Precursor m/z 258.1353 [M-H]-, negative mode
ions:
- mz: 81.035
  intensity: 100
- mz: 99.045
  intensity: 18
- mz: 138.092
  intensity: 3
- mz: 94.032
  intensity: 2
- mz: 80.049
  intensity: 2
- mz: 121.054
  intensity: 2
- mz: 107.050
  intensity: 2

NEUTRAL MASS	259.1420
FORMULA	C12H21NO5
SMILES	COC(C)(C)CC(=O)N1CCOC(CC(=O)O)C1
INSTRUMENT	Bruker timsTOF Pro 2
COLLISION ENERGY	60 eV
CCS	161.5
